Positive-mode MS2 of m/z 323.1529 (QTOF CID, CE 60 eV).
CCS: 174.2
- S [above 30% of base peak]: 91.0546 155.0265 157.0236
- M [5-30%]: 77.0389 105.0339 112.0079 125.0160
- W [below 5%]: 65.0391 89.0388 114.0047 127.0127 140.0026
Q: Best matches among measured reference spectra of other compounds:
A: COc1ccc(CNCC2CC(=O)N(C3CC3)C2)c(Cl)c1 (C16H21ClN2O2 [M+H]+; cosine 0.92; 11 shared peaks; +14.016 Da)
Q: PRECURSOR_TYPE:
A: [M+H]+
Q: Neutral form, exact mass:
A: 322.1448
Q: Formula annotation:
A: C17H23ClN2O2
Q: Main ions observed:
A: 155.0265 C8H8ClO+; 125.0160 C7H6Cl+; 112.0079 C6H5Cl+; 105.0339 C7H5O+; 91.0546 C7H7+
Q: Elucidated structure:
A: COc1ccc(CN2CCC(N3CCCC3=O)CC2)c(Cl)c1
